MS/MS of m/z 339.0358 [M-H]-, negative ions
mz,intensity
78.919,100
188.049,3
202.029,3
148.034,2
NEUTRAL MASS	340.0423
FORMULA	C14H17BrN2O3
FRAGMENTS	78.919 Br-
GROUPS	amide; pyridine; aryl bromide
SMILES	O=C(NCC1COCCO1)c1cc(Br)cnc1C1CC1
INSTRUMENT	Bruker timsTOF Pro 2
COLLISION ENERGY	60 eV
CCS	175.1
